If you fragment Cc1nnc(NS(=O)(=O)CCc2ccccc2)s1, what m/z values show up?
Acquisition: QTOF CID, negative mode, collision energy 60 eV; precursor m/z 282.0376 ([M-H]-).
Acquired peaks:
S, >30%: 103.969 / 114.013 [C3H4N3S-]
M, 5-30%: 63.962 [O2S-] / 72.986 / 77.964 [NO2S-] / 119.049 / 209.040
Collision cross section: 164.3
